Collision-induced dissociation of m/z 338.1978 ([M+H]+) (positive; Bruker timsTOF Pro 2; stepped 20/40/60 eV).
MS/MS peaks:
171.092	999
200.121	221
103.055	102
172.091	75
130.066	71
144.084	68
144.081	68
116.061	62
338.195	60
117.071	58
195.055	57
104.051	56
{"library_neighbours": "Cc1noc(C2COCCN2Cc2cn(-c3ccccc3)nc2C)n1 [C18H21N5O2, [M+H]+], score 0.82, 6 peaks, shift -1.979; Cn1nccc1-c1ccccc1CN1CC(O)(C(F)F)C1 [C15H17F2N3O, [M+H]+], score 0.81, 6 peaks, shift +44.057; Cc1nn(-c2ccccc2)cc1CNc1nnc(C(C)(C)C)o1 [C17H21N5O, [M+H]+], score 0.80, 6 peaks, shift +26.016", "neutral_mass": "337.1903", "formula": "C19H23N5O", "precursor_ion": "C19H24N5O+", "smiles": "Cc1nn(-c2ccccc2)cc1CNCC1CCOC1c1cn[nH]c1"}
